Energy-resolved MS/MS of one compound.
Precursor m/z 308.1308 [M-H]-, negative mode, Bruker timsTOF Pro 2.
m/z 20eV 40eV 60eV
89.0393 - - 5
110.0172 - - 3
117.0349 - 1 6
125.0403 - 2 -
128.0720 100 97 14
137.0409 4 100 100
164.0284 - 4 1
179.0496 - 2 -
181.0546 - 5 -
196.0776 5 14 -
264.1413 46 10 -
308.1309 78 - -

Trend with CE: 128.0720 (C6H10NO2-) dominant early, 137.0409 (C8H6FO-) dominant late.
1. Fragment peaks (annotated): 264.1413 C15H19FNO2-; 196.0776 C10H11FNO2-; 137.0409 C8H6FO-; 128.0720 C6H10NO2-
2. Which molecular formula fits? C16H20FNO4
3. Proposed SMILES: C1C(C(=O)O)CCCN1C(=O)CCc1ccc(OC)c(F)c1
